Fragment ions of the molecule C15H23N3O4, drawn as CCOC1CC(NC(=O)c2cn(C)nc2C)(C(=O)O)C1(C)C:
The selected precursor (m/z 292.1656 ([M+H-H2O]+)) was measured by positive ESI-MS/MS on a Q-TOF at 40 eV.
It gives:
123.054 : 1.000 "C6H7N2O+"
129.080 : 0.086 "C6H11NO2+"
149.039 : 0.568
205.074 : 0.086
Ion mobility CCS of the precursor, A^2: 167.8
